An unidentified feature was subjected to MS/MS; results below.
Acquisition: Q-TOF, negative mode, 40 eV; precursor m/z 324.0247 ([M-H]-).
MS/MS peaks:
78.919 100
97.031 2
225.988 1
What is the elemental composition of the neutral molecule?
C14H16BrNO3
Any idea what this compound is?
(1s,3s)-3-(N-methyl-2-bromo-4-methylbenzamido)cyclobutane-1-carboxylic acid
Which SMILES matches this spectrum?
Cc1ccc(C(=O)N(C)C2CC(C(=O)O)C2)c(Br)c1
